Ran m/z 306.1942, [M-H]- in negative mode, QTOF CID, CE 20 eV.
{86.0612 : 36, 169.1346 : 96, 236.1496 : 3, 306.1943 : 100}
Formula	C15H25N5O2
Groups	amide, urea, pyrazole
Smiles	CCCC(=O)N1CCCN(C(=O)Nc2cc(C)nn2C)CC1
